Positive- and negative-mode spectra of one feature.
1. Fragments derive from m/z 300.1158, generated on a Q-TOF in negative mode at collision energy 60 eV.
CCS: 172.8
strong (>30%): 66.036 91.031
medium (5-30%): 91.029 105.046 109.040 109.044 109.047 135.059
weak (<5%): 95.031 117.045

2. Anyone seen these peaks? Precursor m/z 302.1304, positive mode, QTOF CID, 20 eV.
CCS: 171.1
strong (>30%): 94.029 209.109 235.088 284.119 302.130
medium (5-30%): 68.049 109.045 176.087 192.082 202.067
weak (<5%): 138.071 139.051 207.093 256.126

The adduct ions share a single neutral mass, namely 301.1231 from 300.1158 as [M-H]-, 301.1231 from 302.1304 as [M+H]+.
1. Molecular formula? C16H16FN3O2
2. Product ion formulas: from the [M-H]- precursor, 109.047 C7H6F-; 109.040 C5H5N2O-; 105.046 C6H5N2-; 95.031 C6H4F-; 91.029 C5H3N2-
3. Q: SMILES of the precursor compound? O=C(NC1CCN(Cc2ccc(F)cc2)C1=O)c1ccc[nH]1
